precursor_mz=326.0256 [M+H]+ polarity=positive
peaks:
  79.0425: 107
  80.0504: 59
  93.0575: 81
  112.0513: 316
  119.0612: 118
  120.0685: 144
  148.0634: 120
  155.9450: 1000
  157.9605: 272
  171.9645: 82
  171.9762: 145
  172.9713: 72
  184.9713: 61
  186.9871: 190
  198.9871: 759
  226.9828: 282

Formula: C11H12BrN5O2
Smiles: CN(C(=O)Cn1ncn(C)c1=O)c1cc(Br)ccn1
Instrument: Bruker timsTOF Pro 2
Collision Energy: 60 eV
Ccs: 161.1
